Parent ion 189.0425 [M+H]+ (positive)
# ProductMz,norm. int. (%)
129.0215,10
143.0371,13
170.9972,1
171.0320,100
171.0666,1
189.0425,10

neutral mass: 188.0353
formula: C7H9ClN2O2
fragments: 171.0320 C7H8ClN2O+, 143.0371 C6H8ClN2+, 129.0215 C5H6ClN2+
rdbe: 4
instrument: Orbitrap ID-X
collision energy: NCE 15%
